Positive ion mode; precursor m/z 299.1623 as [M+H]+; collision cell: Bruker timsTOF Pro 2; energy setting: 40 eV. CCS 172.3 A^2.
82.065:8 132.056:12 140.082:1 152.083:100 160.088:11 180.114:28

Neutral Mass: 298.1542
Candidate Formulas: C12H27FN2OS2 (+0.5 ppm), C7H20ClFN10 (+1.8 ppm), C15H18N6O (+2.7 ppm), C13H28FO2PS (+6.2 ppm); 29 CHNOPSFCl formulas within 10 ppm
Formula: C15H18N6O
Fragments: 180.114 C9H14N3O+, 152.083 C7H10N3O+, 132.056 C7H6N3+
Groups: nitrile, pyridine
Smiles: N#Cc1cccnc1NCCCn1nc2n(c1=O)CCCC2
